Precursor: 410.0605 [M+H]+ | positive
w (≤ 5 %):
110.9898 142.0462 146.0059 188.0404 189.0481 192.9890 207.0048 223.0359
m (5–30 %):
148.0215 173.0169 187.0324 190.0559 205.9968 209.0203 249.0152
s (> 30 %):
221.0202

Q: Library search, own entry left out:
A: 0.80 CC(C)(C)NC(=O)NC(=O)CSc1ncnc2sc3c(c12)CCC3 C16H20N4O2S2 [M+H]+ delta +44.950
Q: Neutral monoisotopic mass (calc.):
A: 409.0530
Q: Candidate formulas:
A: C18H14F3N3OS2 (+0.5 ppm), C12H20Cl2F2N3O4P (-1.1 ppm), C15H15F4N3O2S2 (-2.3 ppm), C13H14F6NO5P (+4.5 ppm); 116 CHNOPSFCl formulas within 5 ppm
Q: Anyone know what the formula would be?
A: C18H14F3N3OS2
Q: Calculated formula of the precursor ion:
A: C18H15F3N3OS2+
Q: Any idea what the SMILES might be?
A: O=C(CSc1ncnc2sc3c(c12)CCC3)Nc1cccc(C(F)(F)F)c1
Q: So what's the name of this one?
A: 2-(6,7-dihydro-5H-cyclopenta[4,5]thieno[2,3-d]pyrimidin-4-ylsulfanyl)-N-[3-(trifluoromethyl)phenyl]acetamide
Q: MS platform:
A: Orbitrap ID-X
Q: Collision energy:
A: NCE 60
